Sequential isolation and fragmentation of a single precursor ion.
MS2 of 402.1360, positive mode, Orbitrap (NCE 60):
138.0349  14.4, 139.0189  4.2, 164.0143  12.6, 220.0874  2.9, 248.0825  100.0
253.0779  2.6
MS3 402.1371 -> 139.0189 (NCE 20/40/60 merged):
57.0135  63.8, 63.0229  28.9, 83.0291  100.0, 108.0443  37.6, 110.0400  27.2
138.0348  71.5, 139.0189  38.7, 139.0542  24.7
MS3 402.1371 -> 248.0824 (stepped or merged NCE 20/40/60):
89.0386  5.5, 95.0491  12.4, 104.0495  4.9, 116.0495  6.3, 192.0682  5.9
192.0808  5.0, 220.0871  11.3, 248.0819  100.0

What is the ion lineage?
C22H17FN5O2+ -(C7H7FN2O)-> C15H10N3O+
Name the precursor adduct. [M+H]+. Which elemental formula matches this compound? C22H16FN5O2. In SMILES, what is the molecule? NC(=O)c1cc(NC(=O)c2cn(-c3ccccc3)nc2-c2ccncc2)ccc1F.
